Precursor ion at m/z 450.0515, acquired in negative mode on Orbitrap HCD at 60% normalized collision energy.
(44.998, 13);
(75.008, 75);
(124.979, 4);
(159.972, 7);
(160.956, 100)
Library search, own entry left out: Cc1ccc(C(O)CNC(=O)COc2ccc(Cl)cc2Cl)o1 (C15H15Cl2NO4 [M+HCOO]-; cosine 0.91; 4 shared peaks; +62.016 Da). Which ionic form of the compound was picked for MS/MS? [M+HCOO]-. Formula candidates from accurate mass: C20H17Cl2NO4 (-0.4 ppm), C19H8F5N3O2 (-0.9 ppm), C16H9F6N3O3 (-3.7 ppm), C12H13F5N3O5P (+4.9 ppm); 111 CHNOPSFCl formulas within 5 ppm. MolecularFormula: C20H17Cl2NO4. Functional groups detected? amide; alcohol; benzene ring; furan; aryl chloride. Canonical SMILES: c1(Cl)cc(Cl)ccc1OCC(=O)NCC(O)c1ccc(-c2ccco2)cc1.
